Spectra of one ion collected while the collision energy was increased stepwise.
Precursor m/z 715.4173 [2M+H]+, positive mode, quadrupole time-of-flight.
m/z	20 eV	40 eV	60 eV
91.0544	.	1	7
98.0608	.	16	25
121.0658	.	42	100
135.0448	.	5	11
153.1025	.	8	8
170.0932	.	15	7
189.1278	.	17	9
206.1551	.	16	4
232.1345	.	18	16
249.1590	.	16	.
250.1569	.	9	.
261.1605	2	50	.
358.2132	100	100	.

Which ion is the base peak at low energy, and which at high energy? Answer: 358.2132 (C20H28N3O3+) and 121.0658 (C8H9O+), respectively.
- For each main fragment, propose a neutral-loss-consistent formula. 358.2132 C20H28N3O3+, 261.1605 C15H21N2O2+, 249.1590 C14H21N2O2+, 232.1345 C14H18NO2+, 206.1551 C13H20NO+, 189.1278 C13H17O+, 170.0932 C7H12N3O2+, 121.0658 C8H9O+
- Molecular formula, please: C20H27N3O3
- Structure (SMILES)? o1nc(C)c(CNC(=O)NCC2(c3ccccc3OC)CCCC2)c1C
